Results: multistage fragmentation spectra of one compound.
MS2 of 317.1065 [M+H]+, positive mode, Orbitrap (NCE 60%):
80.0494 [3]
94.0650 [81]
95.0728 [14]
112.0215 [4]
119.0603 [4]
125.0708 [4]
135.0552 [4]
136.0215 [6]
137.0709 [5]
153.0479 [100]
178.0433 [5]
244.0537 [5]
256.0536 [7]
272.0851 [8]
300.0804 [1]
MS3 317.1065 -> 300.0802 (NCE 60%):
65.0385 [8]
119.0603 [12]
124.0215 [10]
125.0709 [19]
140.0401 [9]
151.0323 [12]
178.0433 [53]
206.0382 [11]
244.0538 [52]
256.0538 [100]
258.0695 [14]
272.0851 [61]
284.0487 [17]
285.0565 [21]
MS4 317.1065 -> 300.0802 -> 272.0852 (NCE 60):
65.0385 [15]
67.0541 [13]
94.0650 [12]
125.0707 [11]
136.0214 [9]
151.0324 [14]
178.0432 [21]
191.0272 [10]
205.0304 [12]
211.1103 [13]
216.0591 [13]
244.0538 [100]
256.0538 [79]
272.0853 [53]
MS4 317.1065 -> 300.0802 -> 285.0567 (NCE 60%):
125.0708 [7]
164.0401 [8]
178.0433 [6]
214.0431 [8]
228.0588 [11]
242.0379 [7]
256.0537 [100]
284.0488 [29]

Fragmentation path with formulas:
C15H17N4O2S+ -(H3N)-> C15H14N3O2S+ -(CO)-> C14H14N3OS+
C15H17N4O2S+ -(H3N)-> C15H14N3O2S+ -(CH3)-> C14H11N3O2S+
formula	C15H16N4O2S
smiles	Cc1cc(C)nc(SCC(=O)Nc2oc(C)c(C)c2C#N)n1
name	N-(3-cyano-4,5-dimethyl-2-furyl)-2-[(4,6-dimethyl-2-pyrimidinyl)sulfanyl]acetamide
